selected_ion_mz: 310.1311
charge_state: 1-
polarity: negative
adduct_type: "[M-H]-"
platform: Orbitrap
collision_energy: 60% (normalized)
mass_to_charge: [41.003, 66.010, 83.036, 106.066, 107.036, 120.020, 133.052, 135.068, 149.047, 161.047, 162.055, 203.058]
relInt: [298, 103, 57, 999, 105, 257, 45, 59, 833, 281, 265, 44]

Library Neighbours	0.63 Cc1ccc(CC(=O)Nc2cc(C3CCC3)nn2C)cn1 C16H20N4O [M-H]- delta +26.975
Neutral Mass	311.1382
Formula	C16H17N5O2
Fragments	161.047 C7H5N4O-; 149.047 C6H5N4O-; 120.020 C5H2N3O-; 106.066 C7H8N-; 41.003 C2HO-
Smiles	c1(=O)c(CCC(=O)Nc2ccc(C)cc2)c(C)nc2nc[nH]n12
